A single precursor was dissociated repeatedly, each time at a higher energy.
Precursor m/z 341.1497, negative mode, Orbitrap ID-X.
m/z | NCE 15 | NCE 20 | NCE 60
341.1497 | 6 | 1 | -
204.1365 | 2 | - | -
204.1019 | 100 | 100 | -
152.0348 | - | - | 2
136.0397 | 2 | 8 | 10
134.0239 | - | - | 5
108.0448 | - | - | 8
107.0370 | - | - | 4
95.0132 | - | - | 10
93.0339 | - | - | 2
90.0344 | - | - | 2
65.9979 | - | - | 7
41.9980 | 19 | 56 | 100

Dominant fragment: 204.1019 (C12H14NO2-) at low energy, 41.9980 (CNO-) at high energy.
ADDUCT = [M-H]-
FORMULA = C19H22N2O4
SMILES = CC(O)(CCc1ccccc1)CNC(=O)Nc1ccc2c(c1)OCO2
